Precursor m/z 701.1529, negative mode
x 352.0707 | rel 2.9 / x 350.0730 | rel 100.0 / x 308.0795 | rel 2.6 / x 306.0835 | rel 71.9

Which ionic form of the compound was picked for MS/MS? [2M-H]-. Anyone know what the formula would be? C16H18ClN3O2S. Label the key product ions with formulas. 306.0835 C15H17ClN3S-. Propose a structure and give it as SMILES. CC1CC(C(=O)O)CN(c2nnc(Cc3ccc(Cl)cc3)s2)C1. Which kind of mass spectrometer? Bruker timsTOF Pro 2. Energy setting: 40 eV. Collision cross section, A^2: 254.2.
